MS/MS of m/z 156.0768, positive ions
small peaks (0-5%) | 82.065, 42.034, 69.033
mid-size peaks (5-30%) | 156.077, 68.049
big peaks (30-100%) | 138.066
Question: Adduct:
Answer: [M+H]+
Question: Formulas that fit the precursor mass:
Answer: C6H9N3O2 (+0.3 ppm)
Question: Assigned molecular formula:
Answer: C6H9N3O2
Question: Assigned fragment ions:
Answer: 138.066 C6H8N3O+
Question: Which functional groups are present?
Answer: carboxylic acid
Question: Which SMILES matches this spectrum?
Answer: Cn1cc(CCC(=O)O)nn1
Question: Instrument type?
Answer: Orbitrap ID-X
Question: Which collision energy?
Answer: NCE 15
